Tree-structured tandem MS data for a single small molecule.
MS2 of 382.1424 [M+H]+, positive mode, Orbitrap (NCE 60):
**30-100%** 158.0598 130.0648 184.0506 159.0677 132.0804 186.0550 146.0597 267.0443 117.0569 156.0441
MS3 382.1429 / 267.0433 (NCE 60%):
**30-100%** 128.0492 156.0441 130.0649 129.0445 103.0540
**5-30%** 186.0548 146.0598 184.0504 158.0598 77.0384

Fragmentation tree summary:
C17H24N3O5S+, minus C6H13NO gives C11H11N2O4S+
Q: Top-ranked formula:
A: C17H23N3O5S
Q: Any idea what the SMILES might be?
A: COc1ccc(-c2c(C)noc2NC(C)=O)cc1S(=O)(=O)NC(C)(C)C
Q: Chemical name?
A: N-{4-[3-(TERT-BUTYLSULFAMOYL)-4-METHOXYPHENYL]-3-METHYL-1,2-OXAZOL-5-YL}ACETAMIDE
